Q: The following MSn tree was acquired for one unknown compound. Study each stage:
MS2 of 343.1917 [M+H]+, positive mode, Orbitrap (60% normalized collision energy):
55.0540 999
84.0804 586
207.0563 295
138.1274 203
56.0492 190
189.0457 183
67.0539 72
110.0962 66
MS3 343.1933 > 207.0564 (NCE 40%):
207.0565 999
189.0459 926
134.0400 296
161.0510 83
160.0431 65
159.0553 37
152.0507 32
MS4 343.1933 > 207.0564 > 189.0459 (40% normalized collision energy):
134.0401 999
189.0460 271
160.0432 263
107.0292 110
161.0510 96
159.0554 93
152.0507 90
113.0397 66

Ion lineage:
C19H24FN4O+ -(C6H17FN2)-> C13H7N2O+ -(H2O)-> C13H5N2+
{"formula": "C19H23FN4O", "smiles": "O=C(NC1CCN(CC2CC2)CC1)c1ccn(-c2ccc(F)cc2)n1"}
